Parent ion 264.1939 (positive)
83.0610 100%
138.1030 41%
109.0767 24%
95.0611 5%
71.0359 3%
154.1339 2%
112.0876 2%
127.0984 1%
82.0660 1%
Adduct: [M+H]+
Candidate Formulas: C9H22FN7O (-1.4 ppm), C12H21N7 (+3.0 ppm), C16H25NO2 (-7.2 ppm), C11H25N3O4 (+8.0 ppm), C9H25N7S (-9.8 ppm); 7 CHNOPSFCl formulas within 10 ppm
Formula: C12H21N7
Fragments: 138.1030 C7H12N3+; 109.0767 C6H9N2+; 95.0611 C5H7N2+; 83.0610 C4H7N2+; 71.0359 CH3N4+
Smiles: C(C)CCn1nnnc1CNCCn1cc(C)cn1
Instrument: Bruker timsTOF Pro 2
Collision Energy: 40 eV
Ccs: 165.1
